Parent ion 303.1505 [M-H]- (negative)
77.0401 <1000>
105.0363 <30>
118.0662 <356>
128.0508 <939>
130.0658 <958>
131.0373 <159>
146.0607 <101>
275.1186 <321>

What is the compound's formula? C20H20N2O. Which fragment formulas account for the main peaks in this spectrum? 130.0658 C9H8N-; 128.0508 C9H6N-; 77.0401 C6H5-. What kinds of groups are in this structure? amide, benzene ring, indole. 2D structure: O=C(Cc1c[nH]c2ccccc12)NC1(c2ccccc2)CCC1. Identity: 2-(1H-indol-3-yl)-N-(1-phenylcyclobutyl)acetamide. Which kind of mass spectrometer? Bruker timsTOF Pro 2. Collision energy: 40 eV. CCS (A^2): 187.3.
